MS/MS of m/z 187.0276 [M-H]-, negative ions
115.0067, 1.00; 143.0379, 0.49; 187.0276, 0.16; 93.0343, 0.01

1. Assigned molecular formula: C7H9ClN2O2
2. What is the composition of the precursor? C7H8ClN2O2-
3. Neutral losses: CO2 (carbon dioxide) to 143.0379
4. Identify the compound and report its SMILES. Cc1c(Cl)cnn1C(C)C(=O)O
5. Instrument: Orbitrap ID-X
6. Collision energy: 20% (normalized)
